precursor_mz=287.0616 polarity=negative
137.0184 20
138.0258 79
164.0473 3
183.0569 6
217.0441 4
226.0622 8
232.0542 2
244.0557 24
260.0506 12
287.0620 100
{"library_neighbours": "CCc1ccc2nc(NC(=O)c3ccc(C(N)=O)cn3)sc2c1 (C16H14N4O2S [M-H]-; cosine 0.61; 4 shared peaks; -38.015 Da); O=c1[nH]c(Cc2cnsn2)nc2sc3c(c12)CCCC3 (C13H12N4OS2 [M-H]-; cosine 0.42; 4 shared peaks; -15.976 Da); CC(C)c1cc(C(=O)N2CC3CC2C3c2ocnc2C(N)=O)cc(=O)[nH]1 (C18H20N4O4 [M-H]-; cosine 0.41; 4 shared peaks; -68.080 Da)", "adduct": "[M-H]-", "neutral_mass": "288.0681", "formula": "C13H12N4O2S", "precursor_ion": "C13H11N4O2S-", "fragments": "260.0506 C12H10N3O2S-, 244.0557 C12H10N3OS-, 138.0258 C6H6N2S-, 137.0184 C6H5N2S-", "groups": "amide; pyridine; thiazole", "smiles": "NC(=O)c1ccc(C(=O)Nc2nc3c(s2)CCC3)nc1", "instrument": "Bruker timsTOF Pro 2", "collision_energy": "stepped 20/40/60 eV", "ccs": "172.8"}
